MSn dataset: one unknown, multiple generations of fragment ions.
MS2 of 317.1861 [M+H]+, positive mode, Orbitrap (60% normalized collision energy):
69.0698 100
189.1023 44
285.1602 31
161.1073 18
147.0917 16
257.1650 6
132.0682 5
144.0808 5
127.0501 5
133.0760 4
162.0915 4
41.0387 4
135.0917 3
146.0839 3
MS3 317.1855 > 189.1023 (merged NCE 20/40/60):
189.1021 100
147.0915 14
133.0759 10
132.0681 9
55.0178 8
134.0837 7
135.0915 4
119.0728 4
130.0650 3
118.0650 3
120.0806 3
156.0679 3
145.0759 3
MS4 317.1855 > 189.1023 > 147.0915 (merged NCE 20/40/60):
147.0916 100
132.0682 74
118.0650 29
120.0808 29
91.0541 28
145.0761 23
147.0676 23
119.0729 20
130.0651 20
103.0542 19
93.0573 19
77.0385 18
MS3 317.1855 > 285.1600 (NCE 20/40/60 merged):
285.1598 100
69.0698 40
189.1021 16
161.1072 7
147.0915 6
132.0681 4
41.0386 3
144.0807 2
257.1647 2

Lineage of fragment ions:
C18H25N2O3+ -(C7H12O2)-> C11H13N2O+ -(C2H2O)-> C9H11N2+
C18H25N2O3+ -(CH4O)-> C17H21N2O2+
1. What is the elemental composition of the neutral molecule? C18H24N2O3
2. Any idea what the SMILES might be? COCCN1C(=O)CCc2cc(NC(=O)C3CCCC3)ccc21
3. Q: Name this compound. N-[1-(2-METHOXYETHYL)-2-OXO-1,2,3,4-TETRAHYDROQUINOLIN-6-YL]CYCLOPENTANECARBOXAMIDE
